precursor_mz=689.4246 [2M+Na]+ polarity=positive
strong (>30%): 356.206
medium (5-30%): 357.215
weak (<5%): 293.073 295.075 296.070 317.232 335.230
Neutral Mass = 333.2165
Formula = C17H27N5O2
Instrument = Bruker timsTOF Pro 2
Collision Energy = 20 eV
Ccs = 252.2
